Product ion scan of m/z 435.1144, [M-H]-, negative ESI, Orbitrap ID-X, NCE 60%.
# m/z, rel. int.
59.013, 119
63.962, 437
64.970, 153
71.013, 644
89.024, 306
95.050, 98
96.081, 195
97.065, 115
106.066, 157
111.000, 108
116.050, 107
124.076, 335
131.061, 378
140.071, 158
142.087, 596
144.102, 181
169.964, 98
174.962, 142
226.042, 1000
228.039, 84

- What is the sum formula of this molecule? C21H25ClN2O4S
- What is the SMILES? CN1c2ccccc2C(NCCCCCCC(=O)O)c2ccc(Cl)cc2S1(=O)=O
- Name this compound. Tianeptine
